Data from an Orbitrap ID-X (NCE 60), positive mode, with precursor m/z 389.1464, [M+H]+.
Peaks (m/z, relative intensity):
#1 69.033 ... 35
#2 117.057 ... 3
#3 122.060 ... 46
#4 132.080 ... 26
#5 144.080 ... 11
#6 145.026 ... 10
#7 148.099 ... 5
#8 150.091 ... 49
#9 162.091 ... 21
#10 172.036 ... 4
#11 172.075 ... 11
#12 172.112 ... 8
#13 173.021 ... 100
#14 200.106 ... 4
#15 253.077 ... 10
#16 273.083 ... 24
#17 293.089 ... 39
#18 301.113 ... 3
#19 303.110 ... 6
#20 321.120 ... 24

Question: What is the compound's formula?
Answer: C21H19F3N2O2
Question: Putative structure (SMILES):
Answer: O=C(Nc1ccc2c(c1)N(C(=O)C1CC1)CCC2)c1ccc(C(F)(F)F)cc1
